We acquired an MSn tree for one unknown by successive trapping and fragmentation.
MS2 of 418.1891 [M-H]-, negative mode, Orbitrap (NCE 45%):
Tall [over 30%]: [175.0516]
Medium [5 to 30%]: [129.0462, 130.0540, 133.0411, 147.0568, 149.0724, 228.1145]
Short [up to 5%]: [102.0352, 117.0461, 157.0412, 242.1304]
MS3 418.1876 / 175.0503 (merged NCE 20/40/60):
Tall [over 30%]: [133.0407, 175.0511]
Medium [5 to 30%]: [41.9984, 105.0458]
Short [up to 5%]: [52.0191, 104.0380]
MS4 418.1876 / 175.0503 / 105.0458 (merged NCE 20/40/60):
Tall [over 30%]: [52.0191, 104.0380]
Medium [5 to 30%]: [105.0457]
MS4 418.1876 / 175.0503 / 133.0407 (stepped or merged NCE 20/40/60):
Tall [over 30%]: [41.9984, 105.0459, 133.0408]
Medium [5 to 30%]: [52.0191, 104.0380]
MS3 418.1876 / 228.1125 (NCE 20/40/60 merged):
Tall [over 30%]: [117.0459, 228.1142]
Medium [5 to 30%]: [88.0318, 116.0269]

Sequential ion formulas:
C23H24N5O3-, minus C14H17N3O gives C9H7N2O2-, minus C3H2O2 gives C6H5N2-
C23H24N5O3-, minus C14H17N3O gives C9H7N2O2-, minus C2H2O gives C7H5N2O-
C23H24N5O3-, minus C10H10N2O2 gives C13H14N3O-
1. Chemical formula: C23H25N5O3
2. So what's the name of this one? N-(4-ACETAMIDOPHENYL)-2-[3-(PIPERIDINE-1-CARBONYL)-1H-INDAZOL-1-YL]ACETAMIDE
3. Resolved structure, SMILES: CC(=O)Nc1ccc(NC(=O)Cn2nc(C(=O)N3CCCCC3)c3ccccc32)cc1
